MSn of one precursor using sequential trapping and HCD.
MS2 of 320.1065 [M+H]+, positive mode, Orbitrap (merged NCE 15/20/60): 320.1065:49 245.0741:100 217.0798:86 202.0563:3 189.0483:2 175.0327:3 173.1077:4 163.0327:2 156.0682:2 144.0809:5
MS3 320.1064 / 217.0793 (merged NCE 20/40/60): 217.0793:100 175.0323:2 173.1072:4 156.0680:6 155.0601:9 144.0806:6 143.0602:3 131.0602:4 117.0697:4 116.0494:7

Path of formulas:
C15H18N3O3S+, minus C3H5NO3 gives C12H13N2S+
FORMULA: C15H17N3O3S
SMILES: N#Cc1cc2c(nc1SCC(=O)NCC(=O)O)CCCCC2
